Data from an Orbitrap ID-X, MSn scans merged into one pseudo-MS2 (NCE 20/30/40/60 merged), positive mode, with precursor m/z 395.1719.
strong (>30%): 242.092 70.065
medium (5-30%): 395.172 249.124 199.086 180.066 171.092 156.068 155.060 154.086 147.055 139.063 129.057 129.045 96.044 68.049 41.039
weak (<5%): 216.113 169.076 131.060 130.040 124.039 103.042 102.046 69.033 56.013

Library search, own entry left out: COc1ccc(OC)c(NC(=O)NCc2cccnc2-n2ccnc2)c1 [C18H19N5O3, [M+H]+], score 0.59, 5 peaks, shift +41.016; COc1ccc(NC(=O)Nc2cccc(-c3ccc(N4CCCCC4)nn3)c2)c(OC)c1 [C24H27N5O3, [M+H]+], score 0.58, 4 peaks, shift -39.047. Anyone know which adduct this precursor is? [M+H]+. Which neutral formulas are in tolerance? C14H27F4N2O4P (+0.4 ppm), C21H22N4O4 (+1.3 ppm), C10H25ClF2N8O4 (-2.3 ppm), C16H31ClN4OS2 (+4.7 ppm), C22H23FN4S (+4.8 ppm); 59 CHNOPSFCl formulas within 5 ppm. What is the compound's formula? C21H22N4O4. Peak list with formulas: 249.124 C13H17N2O3+, 242.092 C13H12N3O2+, 171.092 C11H11N2+, 156.068 C10H8N2+, 70.065 C4H8N+. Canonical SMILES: COc1cccc(NC(=O)N2CCC(Oc3cnc4ccccc4n3)C2)c1OC.
